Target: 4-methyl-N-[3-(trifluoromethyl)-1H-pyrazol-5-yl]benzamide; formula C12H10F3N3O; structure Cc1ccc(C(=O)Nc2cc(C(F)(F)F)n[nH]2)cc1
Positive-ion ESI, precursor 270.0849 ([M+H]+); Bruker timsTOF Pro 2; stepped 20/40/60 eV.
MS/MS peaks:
strong (>30%): 119.050 [C8H7O+] 270.086 [C12H11F3N3O+] 91.055
medium (5-30%): 252.075 [C12H9F3N3+] 178.023 [C5H3F3N3O+]
weak (<5%): 158.017 [C5H2F2N3O+]
CCS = 155.8
